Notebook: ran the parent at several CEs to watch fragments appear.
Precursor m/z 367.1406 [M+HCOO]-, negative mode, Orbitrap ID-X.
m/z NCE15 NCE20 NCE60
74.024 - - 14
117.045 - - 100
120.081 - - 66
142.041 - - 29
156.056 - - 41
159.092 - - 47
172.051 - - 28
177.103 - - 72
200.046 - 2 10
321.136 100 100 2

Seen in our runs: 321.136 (C18H17N4O2-) tops the low-energy scan, 117.045 (C7H5N2-) tops the high-energy scan.
Annotate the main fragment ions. 321.136 C18H17N4O2-; 200.046 C10H6N3O2-; 177.103 C10H13N2O-; 172.051 C9H6N3O-; 159.092 C10H11N2-; 156.056 C9H6N3-; 142.041 C8H4N3-; 120.081 C8H10N-. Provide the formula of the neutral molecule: C18H18N4O2. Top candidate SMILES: Cc1cccc(C)c1NC(=O)CNC(=O)c1ccc2[nH]ncc2c1.
